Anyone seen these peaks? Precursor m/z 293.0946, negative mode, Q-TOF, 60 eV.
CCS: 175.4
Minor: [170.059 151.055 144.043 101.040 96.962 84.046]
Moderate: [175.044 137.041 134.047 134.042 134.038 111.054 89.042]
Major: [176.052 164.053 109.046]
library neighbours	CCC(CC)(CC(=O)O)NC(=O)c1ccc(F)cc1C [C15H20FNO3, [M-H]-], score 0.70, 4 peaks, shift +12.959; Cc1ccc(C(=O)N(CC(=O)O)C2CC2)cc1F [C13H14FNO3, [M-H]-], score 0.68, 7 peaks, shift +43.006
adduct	[M-H]-
neutral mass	294.1016
formula	C14H15FN2O4
fragments	176.052 C10H7FNO-; 164.053 C9H7FNO-; 137.041 C8H6FO-; 134.042 C8H5FN-; 109.046 C7H6F-
smiles	Cc1cc(C(=O)N2CCN(C(=O)C(=O)O)CC2)ccc1F
